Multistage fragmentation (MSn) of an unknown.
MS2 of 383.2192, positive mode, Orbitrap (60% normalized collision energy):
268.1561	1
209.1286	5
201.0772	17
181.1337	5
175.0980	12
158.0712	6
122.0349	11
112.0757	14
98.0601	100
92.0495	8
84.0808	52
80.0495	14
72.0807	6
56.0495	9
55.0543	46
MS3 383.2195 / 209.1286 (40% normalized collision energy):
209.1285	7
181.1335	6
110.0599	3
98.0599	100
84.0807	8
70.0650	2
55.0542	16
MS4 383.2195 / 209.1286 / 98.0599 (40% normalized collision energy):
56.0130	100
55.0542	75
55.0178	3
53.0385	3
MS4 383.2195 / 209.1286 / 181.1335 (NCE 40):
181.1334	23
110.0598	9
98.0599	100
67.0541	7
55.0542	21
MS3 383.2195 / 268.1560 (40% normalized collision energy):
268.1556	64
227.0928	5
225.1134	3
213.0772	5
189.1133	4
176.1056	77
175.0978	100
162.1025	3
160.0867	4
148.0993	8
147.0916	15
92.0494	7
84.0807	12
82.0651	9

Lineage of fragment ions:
C20H27N6O2+, minus C9H10N4 gives C11H17N2O2+, minus C6H9NO gives C5H8NO+
C20H27N6O2+, minus C9H10N4 gives C11H17N2O2+, minus CO gives C10H17N2O+
C20H27N6O2+, minus C5H9NO2 gives C15H18N5+
{"adduct": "[M+H]+", "formula": "C20H26N6O2", "smiles": "c1cnccc1Cn1cc(NC(=O)C2CCCN(C(=O)N3CCCC3)C2)cn1"}
